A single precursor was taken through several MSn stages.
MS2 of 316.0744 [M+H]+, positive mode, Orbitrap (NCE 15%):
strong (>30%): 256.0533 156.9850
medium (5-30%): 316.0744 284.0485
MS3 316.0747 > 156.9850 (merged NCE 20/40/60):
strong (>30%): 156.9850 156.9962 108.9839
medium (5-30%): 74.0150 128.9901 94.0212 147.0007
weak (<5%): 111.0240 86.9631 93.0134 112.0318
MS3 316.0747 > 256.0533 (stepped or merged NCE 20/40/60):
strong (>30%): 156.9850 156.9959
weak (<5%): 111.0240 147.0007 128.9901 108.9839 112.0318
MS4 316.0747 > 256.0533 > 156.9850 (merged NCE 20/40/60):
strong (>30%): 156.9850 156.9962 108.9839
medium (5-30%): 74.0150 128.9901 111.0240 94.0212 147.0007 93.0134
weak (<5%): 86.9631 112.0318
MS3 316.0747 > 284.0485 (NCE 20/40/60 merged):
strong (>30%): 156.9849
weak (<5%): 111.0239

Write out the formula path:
C14H16ClFNO4+ -(C7H13NO3)-> C7H3ClFO+
C14H16ClFNO4+ -(C2H4O2)-> C12H12ClFNO2+ -(C5H9NO)-> C7H3ClFO+
C14H16ClFNO4+ -(CH4O)-> C13H12ClFNO3+
Q: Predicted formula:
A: C14H15ClFNO4
Q: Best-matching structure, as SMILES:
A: COC(=O)C1CC(OC)CN1C(=O)c1ccc(F)cc1Cl
